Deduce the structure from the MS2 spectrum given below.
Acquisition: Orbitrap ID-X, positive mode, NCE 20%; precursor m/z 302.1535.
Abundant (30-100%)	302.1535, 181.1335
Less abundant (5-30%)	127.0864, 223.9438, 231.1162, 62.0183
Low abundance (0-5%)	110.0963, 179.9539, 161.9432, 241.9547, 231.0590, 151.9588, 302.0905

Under [M+H]+, neutral M equals 302.1535 - 1.0073 = 301.1462 Da.
With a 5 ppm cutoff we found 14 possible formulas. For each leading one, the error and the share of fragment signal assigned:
C11H17F2N7O -0.1 ppm, 71%
C13H23N3O3S +0.7 ppm, 77%
C14H16FN7 +3.7 ppm, 12%
C8H18F3N7O2 -3.9 ppm, 63%
In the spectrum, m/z 62.0183 is attributed to C2H6S+ from C13H23N3O3S, which C11H17F2N7O cannot reproduce.
Taking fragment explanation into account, C13H23N3O3S ranks highest (+0.7 ppm; RDBE 4).
Working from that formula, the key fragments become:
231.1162 C10H19N2O2S+, loss of C3H5NO
181.1335 C10H17N2O+, loss of C3H7NO2S
127.0864 C6H11N2O+, loss of C7H13NO2S
110.0963 C7H12N+, loss of C6H12N2O3S
62.0183 C2H6S+, loss of C11H18N3O3
Possible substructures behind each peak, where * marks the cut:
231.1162 *CC(*)N1CCC(NS(=O)(=O)C2CC2)CC1
181.1335 *C1CCN(C2CCN(C)C2=O)CC1
So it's CN1CCC(N2CCC(NS(=O)(=O)C3CC3)CC2)C1=O, which fits C13H23N3O3S.
